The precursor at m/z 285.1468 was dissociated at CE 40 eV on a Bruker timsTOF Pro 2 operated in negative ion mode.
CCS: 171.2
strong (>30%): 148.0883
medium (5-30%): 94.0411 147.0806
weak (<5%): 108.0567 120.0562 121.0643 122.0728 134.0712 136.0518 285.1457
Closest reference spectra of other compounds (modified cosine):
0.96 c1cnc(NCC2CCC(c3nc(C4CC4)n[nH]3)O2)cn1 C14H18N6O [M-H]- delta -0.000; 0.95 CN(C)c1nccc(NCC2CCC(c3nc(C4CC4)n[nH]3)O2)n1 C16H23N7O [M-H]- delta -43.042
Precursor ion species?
[M-H]-
What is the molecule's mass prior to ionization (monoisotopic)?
286.1542
What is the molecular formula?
C14H18N6O
Can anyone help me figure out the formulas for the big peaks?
148.0883 C8H10N3-, 122.0728 C6H8N3-, 94.0411 C4H4N3-
Annotated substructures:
pyrimidine
What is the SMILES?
C(Nc1ncccn1)C1CCC(c2nc(C3CC3)n[nH]2)O1
Proposed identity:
N-{[(2R,5S)-5-(3-cyclopropyl-1H-1,2,4-triazol-5-yl)oxolan-2-yl]methyl}pyrimidin-2-amine
